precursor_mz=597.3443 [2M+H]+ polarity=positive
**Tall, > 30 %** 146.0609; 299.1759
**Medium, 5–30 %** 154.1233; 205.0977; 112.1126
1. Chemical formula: C18H22N2O2
2. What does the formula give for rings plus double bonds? 9
3. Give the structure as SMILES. O=C1CC(CC(=O)NC2CC3(CCC3)C2)c2ccccc2N1
4. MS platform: Bruker timsTOF Pro 2
5. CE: 40 eV
6. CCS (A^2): 240.4
